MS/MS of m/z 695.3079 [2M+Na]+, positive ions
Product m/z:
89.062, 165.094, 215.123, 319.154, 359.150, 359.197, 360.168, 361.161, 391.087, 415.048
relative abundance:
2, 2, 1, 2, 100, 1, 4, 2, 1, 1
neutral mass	336.1586
formula	C19H20N4O2
smiles	CCN(CC)C(=O)c1cccc(NC(=O)c2n[nH]c3ccccc23)c1
name	N-[3-(diethylcarbamoyl)phenyl]-1H-indazole-3-carboxamide
instrument	Bruker timsTOF Pro 2
collision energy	60 eV
ccs	261.4
